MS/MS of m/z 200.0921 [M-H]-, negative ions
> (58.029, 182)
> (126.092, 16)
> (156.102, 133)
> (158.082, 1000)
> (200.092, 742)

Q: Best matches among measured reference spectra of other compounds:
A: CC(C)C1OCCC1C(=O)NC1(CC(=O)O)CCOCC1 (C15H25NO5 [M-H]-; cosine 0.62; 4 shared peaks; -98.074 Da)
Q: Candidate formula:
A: C9H15NO4
Q: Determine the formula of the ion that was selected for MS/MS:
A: C9H14NO4-
Q: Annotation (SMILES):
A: CC(=O)NC(C(=O)O)C1CCOCC1
Q: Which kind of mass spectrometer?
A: Orbitrap ID-X
Q: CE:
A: NCE 20%
